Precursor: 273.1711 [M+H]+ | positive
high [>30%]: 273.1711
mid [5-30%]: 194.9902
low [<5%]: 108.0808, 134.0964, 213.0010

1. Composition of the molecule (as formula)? C15H20N4O
2. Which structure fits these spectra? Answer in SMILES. CCc1cnccc1C(C)NC(=O)c1cc(C)nn1C
3. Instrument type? Orbitrap ID-X
4. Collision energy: 20% (normalized)
